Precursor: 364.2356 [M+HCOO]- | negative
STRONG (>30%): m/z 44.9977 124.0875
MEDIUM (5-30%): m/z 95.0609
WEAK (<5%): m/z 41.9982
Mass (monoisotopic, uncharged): 319.2372. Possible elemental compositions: C17H29N5O (+0.6 ppm), C17H37NS2 (+2.1 ppm), C14H30FN5O2 (-3.0 ppm), C15H34N3O2P (-4.6 ppm), C16H33NO5 (+4.8 ppm). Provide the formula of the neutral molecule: C17H29N5O. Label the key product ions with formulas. 124.0875 C6H10N3-, 95.0609 C5H7N2-. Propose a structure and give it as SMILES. CCc1cc(CNC(=O)NC2CCN(C3CCCC3)CC2)[nH]n1. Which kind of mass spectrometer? Orbitrap ID-X. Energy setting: 60% (normalized).
